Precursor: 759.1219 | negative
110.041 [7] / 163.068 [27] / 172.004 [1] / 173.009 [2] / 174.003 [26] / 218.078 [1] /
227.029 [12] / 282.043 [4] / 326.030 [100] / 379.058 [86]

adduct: [2M-H]-
formula: C17H14F2N2O4S
fragments: 326.030 C14H10F2NO4S-; 174.003 C6H5FNO2S-; 163.068 C9H8FN2-
smiles: Cc1c(F)cc(C(=O)O)cc1S(=O)(=O)N(CCC#N)c1ccc(F)cc1
instrument: Bruker timsTOF Pro 2
collision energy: stepped 20/40/60 eV
ccs: 256.4
